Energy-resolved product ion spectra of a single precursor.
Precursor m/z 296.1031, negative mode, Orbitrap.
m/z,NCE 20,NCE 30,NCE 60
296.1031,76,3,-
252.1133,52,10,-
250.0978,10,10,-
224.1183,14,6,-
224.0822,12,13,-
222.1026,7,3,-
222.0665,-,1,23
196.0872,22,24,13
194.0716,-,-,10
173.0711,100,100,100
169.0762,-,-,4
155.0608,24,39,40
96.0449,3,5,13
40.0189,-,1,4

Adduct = [M-H]-
Fragments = 252.1133 C15H14N3O-, 250.0978 C15H12N3O-, 224.1183 C14H14N3-, 224.0822 C13H10N3O-, 222.0665 C13H8N3O-, 196.0872 C12H10N3-, 155.0608 C10H7N2-, 96.0449 C5H6NO-
Formula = C16H15N3O3
Smiles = O=C(O)C1CCCN1C(=O)c1ccc(-c2cncnc2)cc1
